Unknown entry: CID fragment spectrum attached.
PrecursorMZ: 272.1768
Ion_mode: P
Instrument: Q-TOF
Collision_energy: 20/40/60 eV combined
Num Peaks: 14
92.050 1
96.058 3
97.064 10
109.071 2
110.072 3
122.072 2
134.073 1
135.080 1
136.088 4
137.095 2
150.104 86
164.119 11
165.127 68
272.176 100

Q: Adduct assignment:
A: [M+H]+
Q: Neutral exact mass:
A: 271.1685
Q: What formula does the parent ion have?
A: C16H22N3O+
Q: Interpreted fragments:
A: 164.119 C9H14N3+; 150.104 C8H12N3+; 136.088 C7H10N3+
Q: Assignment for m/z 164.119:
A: C9H14N3+
Q: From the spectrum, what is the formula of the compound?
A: C16H21N3O
Q: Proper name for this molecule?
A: 6,6-dimethyl-3-[(3-methylphenoxy)methyl]-5H,6H,7H,8H-[1,2,4]triazolo[4,3-a]pyridine
Q: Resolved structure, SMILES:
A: Cc1cccc(OCc2nnc3n2CC(C)(C)CC3)c1
